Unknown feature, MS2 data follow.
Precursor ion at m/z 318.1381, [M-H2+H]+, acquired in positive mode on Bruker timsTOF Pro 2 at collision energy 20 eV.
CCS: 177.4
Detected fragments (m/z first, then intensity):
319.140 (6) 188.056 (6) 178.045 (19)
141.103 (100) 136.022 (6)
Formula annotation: C17H22ClN3O. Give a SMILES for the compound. Clc1ccc2[nH]c(C)c(C(=O)NCC3(C)CCCNC3)c2c1.
